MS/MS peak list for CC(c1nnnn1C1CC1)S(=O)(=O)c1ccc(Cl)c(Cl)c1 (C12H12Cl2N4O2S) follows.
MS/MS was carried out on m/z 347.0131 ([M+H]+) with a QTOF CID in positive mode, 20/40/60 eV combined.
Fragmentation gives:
{"mz_values": [77.039,79.055,80.050,94.065,108.984,111.000,137.083,138.090,144.961,145.968,146.976,164.933,172.967,172.992,192.928,208.923,210.939,263.965,303.996,347.013],
 "intensity_values": [11,14,5,38,6,13,6,63,18,7,6,19,6,18,77,6,27,32,100,99],
 "assignment": ["C6H5+","","","","C6H2Cl+","C6H4Cl+","C6H9N4+","","C6H3Cl2+","C6H4Cl2+","C6H5Cl2+","C5H3Cl2S+","","","C6H3Cl2OS+","C6H3Cl2O2S+","C6H5Cl2O2S+","","","C12H13Cl2N4O2S+"]}
